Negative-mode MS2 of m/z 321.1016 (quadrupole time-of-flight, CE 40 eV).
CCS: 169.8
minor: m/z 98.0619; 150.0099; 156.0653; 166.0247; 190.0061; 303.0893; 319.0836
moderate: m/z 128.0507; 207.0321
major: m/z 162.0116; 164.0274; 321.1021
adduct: [M-H]-
candidate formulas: C8H21Cl2FN6O2 (+0.5 ppm), C9H19ClN8OS (-0.7 ppm), C13H22O7S (+0.8 ppm), C16H19ClN2O3 (+1.4 ppm), C12H17F3N4OS (+4.2 ppm); 60 CHNOPSFCl formulas within 10 ppm
formula: C16H19ClN2O3
fragments: 164.0274 C9H7ClN-, 162.0116 C9H5ClN-, 128.0507 C9H6N-
name: 2-(5-chloro-1H-indol-3-yl)-N-[4-(hydroxymethyl)oxan-4-yl]acetamide
smiles: O=C(Cc1c[nH]c2ccc(Cl)cc12)NC1(CO)CCOCC1
